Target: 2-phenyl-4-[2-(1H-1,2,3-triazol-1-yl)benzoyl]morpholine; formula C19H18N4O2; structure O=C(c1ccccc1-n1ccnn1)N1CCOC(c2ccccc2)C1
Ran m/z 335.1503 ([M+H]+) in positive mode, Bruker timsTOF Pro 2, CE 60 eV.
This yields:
>30%: [89.0387 [C7H5+]	116.0498 [C8H6N+]]
5-30%: [76.0308 [C6H4+]	77.0385 [C6H5+]	91.0543 [C7H7+]	103.0543 [C8H7+]	104.0258	115.0542 [C9H7+]	130.0658 [C9H8N+]	144.0447 [C9H6NO+]	193.0898 [C14H11N+]]
<5%: [102.0339 [C7H4N+]	128.0618 [C10H8+]	165.0697	178.0783	217.0888 [C16H11N+]]
Ion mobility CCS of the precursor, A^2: 174.3
